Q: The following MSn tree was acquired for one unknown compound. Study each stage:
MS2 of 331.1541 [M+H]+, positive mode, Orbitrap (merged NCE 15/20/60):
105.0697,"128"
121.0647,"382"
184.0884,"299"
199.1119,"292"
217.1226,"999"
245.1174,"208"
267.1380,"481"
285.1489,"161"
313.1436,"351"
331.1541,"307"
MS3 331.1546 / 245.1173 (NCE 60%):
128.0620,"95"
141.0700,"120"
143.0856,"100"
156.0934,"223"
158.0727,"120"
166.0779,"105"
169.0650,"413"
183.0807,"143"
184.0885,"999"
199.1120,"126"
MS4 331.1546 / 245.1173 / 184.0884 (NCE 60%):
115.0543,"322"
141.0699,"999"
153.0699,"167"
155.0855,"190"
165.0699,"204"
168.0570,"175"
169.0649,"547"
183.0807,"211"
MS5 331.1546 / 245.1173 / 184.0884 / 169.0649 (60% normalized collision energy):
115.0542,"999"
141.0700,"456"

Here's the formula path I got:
C19H23O5+, minus C4H6O2 gives C15H17O3+, minus C2H5O2 gives C13H12O+, minus CH3 gives C12H9O+
- Formula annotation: C19H22O5
- Natural-product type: Terpenoids; Diterpenoids; Colensane and Clerodane diterpenoids
- Suggested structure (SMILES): CC1=CC(=O)CC2C1(O)CCC(C)C21CC(c2ccoc2)OC1=O
- Library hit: 5'-(furan-3-yl)-4a-hydroxy-4,7-dimethylspiro[5,6,7,8a-tetrahydro-1H-naphthalene-8,3'-oxolane]-2,2'-dione
